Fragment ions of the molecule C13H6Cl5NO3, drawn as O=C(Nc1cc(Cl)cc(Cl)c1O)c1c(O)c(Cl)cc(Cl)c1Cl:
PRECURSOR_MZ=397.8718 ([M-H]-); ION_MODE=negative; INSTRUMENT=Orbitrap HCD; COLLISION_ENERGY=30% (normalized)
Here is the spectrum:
(201.946 | 100)
(175.967 | 87)
(194.917 | 74)
(361.893 | 73)
(379.860 | 43)
(397.870 | 26)
(325.917 | 5)
(317.904 | 3)
